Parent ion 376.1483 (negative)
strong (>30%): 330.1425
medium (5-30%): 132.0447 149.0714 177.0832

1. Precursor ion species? [M+HCOO]-
2. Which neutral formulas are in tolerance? C10H21ClF3N7 (+0.6 ppm), C18H19F2N3O (+1.4 ppm), C15H20F3N3O2 (-2.0 ppm); 42 CHNOPSFCl formulas within 10 ppm
3. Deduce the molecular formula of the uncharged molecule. C18H19F2N3O
4. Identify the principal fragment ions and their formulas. 330.1425 C18H18F2N3O-; 177.0832 C10H10FN2-; 132.0447 C8H6NO-
5. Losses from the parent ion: CH2O2 (formic acid from the adduct) to 330.1425
6. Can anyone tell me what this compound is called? N-[1-(2,4-difluorophenyl)pyrrolidin-3-yl]-3-(pyridin-3-yl)propanamide
7. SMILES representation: O=C(CCc1cccnc1)NC1CCN(c2ccc(F)cc2F)C1
8. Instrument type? Bruker timsTOF Pro 2
9. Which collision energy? 20/40/60 eV combined
10. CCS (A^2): 187.9
